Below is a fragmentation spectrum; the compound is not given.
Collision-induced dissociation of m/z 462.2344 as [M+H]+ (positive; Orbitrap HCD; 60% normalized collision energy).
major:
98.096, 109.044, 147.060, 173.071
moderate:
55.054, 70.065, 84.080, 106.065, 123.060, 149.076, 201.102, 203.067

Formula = C28H29F2N3O
Smiles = c1cccc2c1[nH]c(=O)n2C1CCN(CCCC(c2ccc(F)cc2)c2ccc(F)cc2)CC1
Name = pimozide
